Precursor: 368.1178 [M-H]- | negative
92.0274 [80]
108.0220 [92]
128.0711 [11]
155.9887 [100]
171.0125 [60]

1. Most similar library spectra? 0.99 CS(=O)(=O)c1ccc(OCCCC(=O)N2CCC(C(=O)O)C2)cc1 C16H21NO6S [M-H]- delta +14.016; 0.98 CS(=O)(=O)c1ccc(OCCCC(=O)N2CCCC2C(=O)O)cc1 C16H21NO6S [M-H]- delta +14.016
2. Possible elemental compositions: C14H25Cl2F4NO (+0.4 ppm), C17H23NO6S (+1.3 ppm), C8H22F3N7O2S2 (+6.0 ppm), C16H24N3O3PS (-6.8 ppm); 90 CHNOPSFCl formulas within 10 ppm
3. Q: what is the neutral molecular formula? C17H23NO6S
4. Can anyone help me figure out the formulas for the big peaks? 155.9887 C6H4O3S-, 108.0220 C6H4O2-, 92.0274 C6H4O-
5. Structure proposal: CC1(C(=O)O)CCN(C(=O)CCCOc2ccc(S(C)(=O)=O)cc2)C1
6. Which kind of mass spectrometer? Bruker timsTOF Pro 2
7. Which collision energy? 60 eV
8. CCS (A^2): 180.7
